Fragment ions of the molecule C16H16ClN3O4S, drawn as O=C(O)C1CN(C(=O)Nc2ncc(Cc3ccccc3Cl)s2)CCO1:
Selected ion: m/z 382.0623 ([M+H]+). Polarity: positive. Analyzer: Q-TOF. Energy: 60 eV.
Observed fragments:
strong (>30%): 125.0160 [C7H6Cl+] 251.0043 [C11H8ClN2OS+]
medium (5-30%): 86.0603 [C4H8NO+] 85.9698 147.0271 130.0503 [C5H8NO3+] 138.9969 [C5H3N2OS+] 89.0389 [C7H5+]
weak (<5%): 225.0244 [C10H10ClN2S+] 149.0173
Ion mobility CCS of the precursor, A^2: 187.1
